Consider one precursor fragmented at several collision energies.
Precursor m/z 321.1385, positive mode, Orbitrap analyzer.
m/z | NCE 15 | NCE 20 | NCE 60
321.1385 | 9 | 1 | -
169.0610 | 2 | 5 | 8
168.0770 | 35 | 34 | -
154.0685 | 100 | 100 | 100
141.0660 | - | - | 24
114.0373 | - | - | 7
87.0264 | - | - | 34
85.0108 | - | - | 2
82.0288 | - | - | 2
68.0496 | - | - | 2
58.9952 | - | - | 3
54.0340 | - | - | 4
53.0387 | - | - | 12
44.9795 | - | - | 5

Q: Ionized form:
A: [M+H]+
Q: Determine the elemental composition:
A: C15H20N4O2S
Q: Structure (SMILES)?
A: Cc1nc(C(=O)NC(C)(C)c2nc(C)c(C)s2)c(=O)[nH]c1C
